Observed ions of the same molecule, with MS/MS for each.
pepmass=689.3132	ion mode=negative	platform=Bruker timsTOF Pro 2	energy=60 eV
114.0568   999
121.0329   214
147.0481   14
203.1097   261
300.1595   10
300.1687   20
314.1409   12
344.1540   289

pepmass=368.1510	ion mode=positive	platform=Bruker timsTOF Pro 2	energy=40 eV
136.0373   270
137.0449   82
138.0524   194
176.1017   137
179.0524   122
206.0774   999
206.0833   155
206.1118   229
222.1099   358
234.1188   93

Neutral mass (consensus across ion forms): 345.1602 from 689.3132 as [2M-H]-; 345.1618 from 368.1510 as [M+Na]+
Formula	C16H27NO5S
Fragments	from the [M+Na]+ precursor, 222.1099 C10H17NNaO3+, 206.0774 C9H13NNaO3+, 138.0524 C5H9NNaO2+, 136.0373 C5H7NNaO2+
Smiles	CC(C)C(C(=O)N1CCC(C(=O)O)C1)S(=O)(=O)C1CCCCC1
